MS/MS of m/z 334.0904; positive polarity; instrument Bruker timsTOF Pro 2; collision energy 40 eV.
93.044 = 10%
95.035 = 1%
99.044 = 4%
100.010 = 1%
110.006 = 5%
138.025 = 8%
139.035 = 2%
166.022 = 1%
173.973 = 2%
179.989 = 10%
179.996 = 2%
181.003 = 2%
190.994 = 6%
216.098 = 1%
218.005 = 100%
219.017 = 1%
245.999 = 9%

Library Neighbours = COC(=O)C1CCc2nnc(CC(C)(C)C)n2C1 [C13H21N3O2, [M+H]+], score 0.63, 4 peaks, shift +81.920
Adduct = [M+H]+
Formula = C12H19N3O4S2
Fragments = 245.999 C7H8N3O3S2+, 218.005 C6H8N3O2S2+, 190.994 C5H7N2O2S2+, 179.989 C3H6N3O2S2+, 138.025 C6H6N2S+, 99.044 C5H7O2+
Smiles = COC1CC1C(=O)Nc1ncc(S(=O)(=O)NC(C)(C)C)s1
